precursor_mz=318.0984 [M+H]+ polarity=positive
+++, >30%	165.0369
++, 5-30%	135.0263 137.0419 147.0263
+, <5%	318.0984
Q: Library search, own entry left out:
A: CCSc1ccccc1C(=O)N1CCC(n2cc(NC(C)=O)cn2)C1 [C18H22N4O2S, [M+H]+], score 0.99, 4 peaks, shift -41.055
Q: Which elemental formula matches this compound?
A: C17H19NOS2
Q: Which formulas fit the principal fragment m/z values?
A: 165.0369 C9H9OS+, 147.0263 C9H7S+, 137.0419 C8H9S+, 135.0263 C8H7S+
Q: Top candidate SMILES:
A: CCSc1ccccc1C(=O)NCC1(c2ccsc2)CC1
Q: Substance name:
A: 2-(ethylsulfanyl)-N-{[1-(thiophen-3-yl)cyclopropyl]methyl}benzamide
Q: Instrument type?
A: Orbitrap ID-X
Q: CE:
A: NCE 20%
